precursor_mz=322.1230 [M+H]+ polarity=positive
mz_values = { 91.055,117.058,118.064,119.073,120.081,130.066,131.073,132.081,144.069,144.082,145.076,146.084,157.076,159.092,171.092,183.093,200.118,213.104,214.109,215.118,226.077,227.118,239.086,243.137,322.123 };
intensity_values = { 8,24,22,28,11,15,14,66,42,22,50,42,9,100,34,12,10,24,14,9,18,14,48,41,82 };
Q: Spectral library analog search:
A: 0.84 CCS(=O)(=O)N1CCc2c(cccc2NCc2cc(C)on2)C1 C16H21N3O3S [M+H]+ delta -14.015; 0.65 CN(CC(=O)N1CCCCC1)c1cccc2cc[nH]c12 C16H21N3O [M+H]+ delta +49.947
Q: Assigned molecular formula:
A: C15H19N3O3S
Q: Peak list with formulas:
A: 243.137 C14H17N3O+; 239.086 C11H15N2O2S+; 171.092 C11H11N2+; 159.092 C10H11N2+; 146.084 C9H10N2+; 145.076 C9H9N2+; 144.069 C9H8N2+; 132.081 C9H10N+
Q: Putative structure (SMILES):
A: Cc1cc(CNc2cccc3c2CCN(S(C)(=O)=O)C3)no1
Q: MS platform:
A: Bruker timsTOF Pro 2
Q: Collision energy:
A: stepped 20/40/60 eV
Q: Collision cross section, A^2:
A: 170.8
